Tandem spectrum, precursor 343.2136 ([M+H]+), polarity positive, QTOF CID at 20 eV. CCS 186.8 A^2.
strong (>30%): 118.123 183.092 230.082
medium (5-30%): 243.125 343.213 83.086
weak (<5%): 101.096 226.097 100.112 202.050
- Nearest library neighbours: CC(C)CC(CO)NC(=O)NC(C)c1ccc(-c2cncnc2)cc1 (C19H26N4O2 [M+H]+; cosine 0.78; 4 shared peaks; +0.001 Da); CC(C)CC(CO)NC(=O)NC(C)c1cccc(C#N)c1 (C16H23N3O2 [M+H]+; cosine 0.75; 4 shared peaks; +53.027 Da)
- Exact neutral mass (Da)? 342.2056
- Formulas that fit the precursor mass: C10H28FN8O2P (+1.9 ppm), C19H26N4O2 (+2.2 ppm), C17H31N2O3P (-2.6 ppm), C14H27ClN8 (+4.7 ppm); 33 CHNOPSFCl formulas within 10 ppm
- Formula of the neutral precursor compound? C19H26N4O2
- Note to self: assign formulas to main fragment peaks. 243.125 C13H15N4O+, 183.092 C12H11N2+, 118.123 C6H16NO+, 83.086 C6H11+
- Which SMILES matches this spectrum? CCCC(C)(CO)NC(=O)NC(C)c1ccc(-c2cncnc2)cc1
